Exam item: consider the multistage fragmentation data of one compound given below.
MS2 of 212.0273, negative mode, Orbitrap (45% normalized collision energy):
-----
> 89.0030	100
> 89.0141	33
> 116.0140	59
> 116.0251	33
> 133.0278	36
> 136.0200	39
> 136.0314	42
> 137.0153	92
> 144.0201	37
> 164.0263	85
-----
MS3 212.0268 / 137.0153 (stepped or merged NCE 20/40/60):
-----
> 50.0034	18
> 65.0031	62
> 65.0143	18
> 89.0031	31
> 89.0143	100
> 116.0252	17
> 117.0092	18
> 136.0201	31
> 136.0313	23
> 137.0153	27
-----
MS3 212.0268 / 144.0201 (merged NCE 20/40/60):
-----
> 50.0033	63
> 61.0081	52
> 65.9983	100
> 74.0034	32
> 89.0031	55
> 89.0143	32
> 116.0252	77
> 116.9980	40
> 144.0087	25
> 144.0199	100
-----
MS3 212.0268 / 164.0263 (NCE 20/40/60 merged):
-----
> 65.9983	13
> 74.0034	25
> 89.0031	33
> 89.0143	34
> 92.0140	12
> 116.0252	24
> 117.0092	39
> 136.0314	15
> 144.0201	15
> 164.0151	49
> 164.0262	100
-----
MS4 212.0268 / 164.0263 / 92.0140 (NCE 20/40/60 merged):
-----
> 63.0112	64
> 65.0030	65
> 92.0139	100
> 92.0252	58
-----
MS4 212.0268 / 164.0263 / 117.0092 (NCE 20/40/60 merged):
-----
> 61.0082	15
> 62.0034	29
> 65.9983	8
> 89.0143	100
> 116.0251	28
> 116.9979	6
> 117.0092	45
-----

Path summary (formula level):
C8H4F2N3O2-, minus CH2F2O gives C7H2N3O-
C8H4F2N3O2-, minus CHFO gives C7H3FN3O-, minus CH2FN gives C6HN2O-
ADDUCT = [M-H]-
FORMULA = C8H5F2N3O2
SMILES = O=C(O)c1cnc2ccnn2c1C(F)F
